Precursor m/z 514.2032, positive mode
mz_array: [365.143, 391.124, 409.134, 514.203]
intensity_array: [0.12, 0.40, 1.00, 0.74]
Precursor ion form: [M+H]+
Possible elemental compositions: C19H35ClF3NO9 (+1.3 ppm), C20H32F4N5O2PS (+1.7 ppm), C27H27N7O2S (+2.4 ppm), C26H37ClFNO2S2 (+4.1 ppm); 167 CHNOPSFCl formulas within 5 ppm
Which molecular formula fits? C27H27N7O2S
Chemical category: Diazanaphthalenes / Naphthyridines
Q: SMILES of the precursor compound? Cc1cnc(CNC(=O)c2c(=O)c3ccc(N4CCCN(C)CC4)nc3n3c2sc2ccccc23)cn1
MS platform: Orbitrap ID-X
CE: NCE 20
